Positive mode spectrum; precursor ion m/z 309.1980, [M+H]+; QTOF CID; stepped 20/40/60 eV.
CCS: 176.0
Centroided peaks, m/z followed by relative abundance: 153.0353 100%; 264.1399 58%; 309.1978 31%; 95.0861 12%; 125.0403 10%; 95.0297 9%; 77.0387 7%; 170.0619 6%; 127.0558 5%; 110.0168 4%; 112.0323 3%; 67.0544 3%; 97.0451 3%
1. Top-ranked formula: C17H25FN2O2
2. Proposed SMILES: COc1ccc(C(=O)NCC2(N(C)C)CCCCC2)cc1F
